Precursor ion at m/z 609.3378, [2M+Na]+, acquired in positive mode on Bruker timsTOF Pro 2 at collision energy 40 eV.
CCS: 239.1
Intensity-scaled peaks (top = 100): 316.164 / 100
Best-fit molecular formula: C15H23N3O3
Fragment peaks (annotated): 316.164 C15H23N3NaO3+
